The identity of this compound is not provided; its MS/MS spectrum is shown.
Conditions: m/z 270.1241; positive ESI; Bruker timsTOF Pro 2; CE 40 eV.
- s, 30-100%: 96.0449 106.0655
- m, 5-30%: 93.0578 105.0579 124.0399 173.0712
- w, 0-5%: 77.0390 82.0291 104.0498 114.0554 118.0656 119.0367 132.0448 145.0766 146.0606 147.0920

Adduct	[M+H]+
Formula	C15H15N3O2
Groups	amide, nitrile, benzene ring
Smiles	Cc1cc(CC(=O)N(CCC#N)c2ccccc2)no1
